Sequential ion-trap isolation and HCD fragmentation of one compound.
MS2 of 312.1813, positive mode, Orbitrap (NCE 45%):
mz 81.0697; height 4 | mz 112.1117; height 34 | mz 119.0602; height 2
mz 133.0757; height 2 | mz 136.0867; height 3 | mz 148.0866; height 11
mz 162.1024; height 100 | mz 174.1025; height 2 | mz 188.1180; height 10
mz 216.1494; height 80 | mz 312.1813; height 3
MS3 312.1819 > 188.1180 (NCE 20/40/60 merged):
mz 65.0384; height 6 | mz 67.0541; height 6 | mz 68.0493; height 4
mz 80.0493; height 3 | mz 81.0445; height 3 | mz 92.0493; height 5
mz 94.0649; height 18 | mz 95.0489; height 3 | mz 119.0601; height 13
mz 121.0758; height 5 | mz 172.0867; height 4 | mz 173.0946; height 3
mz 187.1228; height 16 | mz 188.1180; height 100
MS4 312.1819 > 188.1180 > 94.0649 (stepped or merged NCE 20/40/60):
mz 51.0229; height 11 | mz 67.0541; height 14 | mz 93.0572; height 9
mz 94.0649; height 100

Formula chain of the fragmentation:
C17H22N5O+ -(C6H8N2O)-> C11H14N3+ -(C5H6N2)-> C6H8N+
- What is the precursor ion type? [M+H]+
- Proposed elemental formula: C17H21N5O
- In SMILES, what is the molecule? c1cnc(OCC2CCCN(c3ccnc(C4CC4)n3)C2)nc1
